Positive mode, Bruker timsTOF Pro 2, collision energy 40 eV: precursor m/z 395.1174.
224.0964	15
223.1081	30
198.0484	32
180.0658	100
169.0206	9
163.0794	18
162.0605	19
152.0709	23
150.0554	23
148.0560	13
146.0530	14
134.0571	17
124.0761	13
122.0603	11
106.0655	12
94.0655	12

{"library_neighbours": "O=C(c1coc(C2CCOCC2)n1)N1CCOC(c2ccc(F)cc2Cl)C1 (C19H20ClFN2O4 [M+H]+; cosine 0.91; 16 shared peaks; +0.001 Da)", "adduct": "[M+H]+", "candidate_formulas": "C12H20ClFN8O2S (-0.3 ppm), C19H20ClFN2O4 (+1.4 ppm), C23H14F4N2 (+2.1 ppm); 184 CHNOPSFCl formulas within 10 ppm", "formula": "C19H20ClFN2O4", "precursor_ion": "C19H21ClFN2O4+", "fragments": "223.1081 C11H15N2O3+, 198.0484 C10H10ClFN+, 180.0658 C9H10NO3+, 152.0709 C8H10NO2+, 150.0554 C8H8NO2+", "smiles": "O=C(c1coc(C2CCOCC2)n1)N1CCOC(c2ccc(F)c(Cl)c2)C1"}
